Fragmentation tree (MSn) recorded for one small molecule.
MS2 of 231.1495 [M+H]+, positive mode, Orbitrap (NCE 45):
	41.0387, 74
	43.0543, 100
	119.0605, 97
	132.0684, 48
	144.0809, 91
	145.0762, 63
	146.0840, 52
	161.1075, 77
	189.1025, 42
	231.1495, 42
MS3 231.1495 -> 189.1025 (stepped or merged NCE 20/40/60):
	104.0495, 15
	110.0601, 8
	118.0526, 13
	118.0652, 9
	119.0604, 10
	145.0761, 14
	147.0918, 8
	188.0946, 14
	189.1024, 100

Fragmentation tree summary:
C14H19N2O+ -(C3H6)-> C11H13N2O+
Question: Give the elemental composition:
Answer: C14H18N2O
Question: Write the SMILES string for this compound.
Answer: c1cccc2c(C(=O)C(C)C)c(C(C)C)nn12
Question: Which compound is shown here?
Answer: ibudilast
